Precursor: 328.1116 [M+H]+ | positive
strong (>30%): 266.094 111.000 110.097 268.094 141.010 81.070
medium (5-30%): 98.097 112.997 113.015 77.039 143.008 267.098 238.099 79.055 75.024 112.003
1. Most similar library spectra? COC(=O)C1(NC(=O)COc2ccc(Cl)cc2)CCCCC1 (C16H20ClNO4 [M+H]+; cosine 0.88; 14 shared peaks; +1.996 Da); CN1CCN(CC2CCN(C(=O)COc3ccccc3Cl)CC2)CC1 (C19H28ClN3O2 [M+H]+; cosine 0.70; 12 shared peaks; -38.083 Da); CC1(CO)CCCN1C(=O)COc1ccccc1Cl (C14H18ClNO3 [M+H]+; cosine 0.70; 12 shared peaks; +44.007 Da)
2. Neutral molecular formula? C17H17N3O2S
3. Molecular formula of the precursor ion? C17H18N3O2S+
4. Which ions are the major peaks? 110.097 C7H12N+; 98.097 C6H12N+; 81.070 C6H9+; 79.055 C6H7+; 77.039 C6H5+; 75.024 C6H3+
5. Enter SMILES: OC1(Cc2ccncc2)CCN(C(=O)c2cc(C#N)cs2)CC1
6. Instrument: Bruker timsTOF Pro 2
7. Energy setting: stepped 20/40/60 eV
